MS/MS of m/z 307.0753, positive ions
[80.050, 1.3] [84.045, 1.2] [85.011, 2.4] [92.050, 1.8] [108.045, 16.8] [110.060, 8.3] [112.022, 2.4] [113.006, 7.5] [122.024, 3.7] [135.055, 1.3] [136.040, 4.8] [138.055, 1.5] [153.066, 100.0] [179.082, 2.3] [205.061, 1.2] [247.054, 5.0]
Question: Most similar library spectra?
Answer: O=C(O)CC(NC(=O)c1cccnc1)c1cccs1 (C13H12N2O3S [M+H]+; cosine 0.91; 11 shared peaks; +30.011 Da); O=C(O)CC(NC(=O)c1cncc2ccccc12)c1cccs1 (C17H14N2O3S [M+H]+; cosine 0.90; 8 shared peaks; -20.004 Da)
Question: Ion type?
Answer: [M+H]+
Question: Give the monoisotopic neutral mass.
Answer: 306.0674
Question: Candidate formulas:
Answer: C14H20ClFS2 (+0.4 ppm), C11H15FN2O5S (-1.8 ppm), C14H14N2O4S (+1.9 ppm), C9H14F4N2O3S (+6.2 ppm), C16H15ClO4 (+7.0 ppm); 71 CHNOPSFCl formulas within 10 ppm
Question: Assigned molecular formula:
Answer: C14H14N2O4S
Question: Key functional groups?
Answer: carboxylic acid; amide; pyridine; thiophene
Question: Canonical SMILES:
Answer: OC(=O)CC(NC(=O)c1ccc(=O)n(C)c1)c1cccs1
Question: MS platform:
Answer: Bruker timsTOF Pro 2
Question: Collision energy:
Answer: 40 eV
Question: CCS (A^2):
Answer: 175.0
